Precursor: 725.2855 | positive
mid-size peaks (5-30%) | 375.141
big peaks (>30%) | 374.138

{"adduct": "[2M+Na]+", "formula": "C21H21NO4", "instrument": "Bruker timsTOF Pro 2", "collision_energy": "20 eV", "ccs": "269.0"}
